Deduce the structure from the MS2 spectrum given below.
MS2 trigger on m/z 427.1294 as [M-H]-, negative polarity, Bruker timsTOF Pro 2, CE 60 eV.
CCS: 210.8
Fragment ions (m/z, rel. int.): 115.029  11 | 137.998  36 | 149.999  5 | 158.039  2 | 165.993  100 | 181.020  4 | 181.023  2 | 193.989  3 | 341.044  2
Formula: C20H21ClN6O3
Smiles: COc1cc(-n2cnnn2)c(Cl)cc1C(=O)NCc1ccc(NC(=O)C(C)C)cc1
